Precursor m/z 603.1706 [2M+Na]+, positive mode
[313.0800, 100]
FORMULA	C14H14N2O5
FRAGMENTS	313.0800 C14H14N2NaO5+
NAME	1-[5-(furan-2-yl)-1,2-oxazole-3-carbonyl]piperidine-3-carboxylic acid
SMILES	O=C(O)C1CCCN(C(=O)c2cc(-c3ccco3)on2)C1
INSTRUMENT	Bruker timsTOF Pro 2
COLLISION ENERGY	stepped 20/40/60 eV
CCS	238.7
